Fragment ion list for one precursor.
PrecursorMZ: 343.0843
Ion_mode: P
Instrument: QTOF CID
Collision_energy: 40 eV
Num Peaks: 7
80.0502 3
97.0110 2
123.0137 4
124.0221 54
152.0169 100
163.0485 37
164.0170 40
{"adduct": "[M+H]+", "neutral_mass": "342.0762", "formula": "C14H13F3N4OS", "rdbe": "9", "groups": "secondary amine, furan, pyrazole, thiazole, trifluoromethyl", "smiles": "Cn1cc(CNCc2cnc(-c3ccco3)s2)c(C(F)(F)F)n1", "name": "{[2-(furan-2-yl)-1,3-thiazol-5-yl]methyl}({[1-methyl-3-(trifluoromethyl)-1H-pyrazol-4-yl]methyl})amine"}
